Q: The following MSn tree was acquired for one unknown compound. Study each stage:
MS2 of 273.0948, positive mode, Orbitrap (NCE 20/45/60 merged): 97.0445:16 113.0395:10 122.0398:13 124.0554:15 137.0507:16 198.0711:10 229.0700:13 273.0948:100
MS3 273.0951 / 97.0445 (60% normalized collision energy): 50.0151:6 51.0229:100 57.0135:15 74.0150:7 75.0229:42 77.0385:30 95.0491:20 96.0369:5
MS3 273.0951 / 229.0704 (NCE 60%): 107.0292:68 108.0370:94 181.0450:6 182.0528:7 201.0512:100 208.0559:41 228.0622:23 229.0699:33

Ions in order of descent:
C14H11F2N4+, minus C8H5FN4 gives C6H6F+
C14H11F2N4+, minus H2N3 gives C14H9F2N+
{"adduct": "[M+H]+", "formula": "C14H10F2N4", "smiles": "Nc1c(-c2ccc(F)cc2)nnn1-c1ccccc1F"}
